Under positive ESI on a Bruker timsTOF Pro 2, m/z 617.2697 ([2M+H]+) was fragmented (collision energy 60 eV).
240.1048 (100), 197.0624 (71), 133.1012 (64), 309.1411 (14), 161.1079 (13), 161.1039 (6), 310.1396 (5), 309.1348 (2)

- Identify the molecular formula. C14H20N4O2S
- Assigned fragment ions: 240.1048 C12H18NO2S+; 197.0624 C10H13O2S+; 133.1012 C10H13+
- Annotation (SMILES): O=S(=O)(NCCn1cnnc1)c1ccc(C(C)(C)C)cc1
- Proper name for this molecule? 4-tert-butyl-N-[2-(4H-1,2,4-triazol-4-yl)ethyl]benzene-1-sulfonamide
